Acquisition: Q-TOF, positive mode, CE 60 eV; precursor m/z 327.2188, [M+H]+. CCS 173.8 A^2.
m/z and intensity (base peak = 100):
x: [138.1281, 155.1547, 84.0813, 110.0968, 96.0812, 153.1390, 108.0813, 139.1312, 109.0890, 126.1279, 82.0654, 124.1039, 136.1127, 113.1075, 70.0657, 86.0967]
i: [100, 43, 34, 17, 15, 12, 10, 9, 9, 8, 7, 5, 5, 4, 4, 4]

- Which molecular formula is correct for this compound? C19H26N4O
- 2D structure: CCC1CN2CCCC2CN1C(=O)NCCc1cccc(C#N)c1
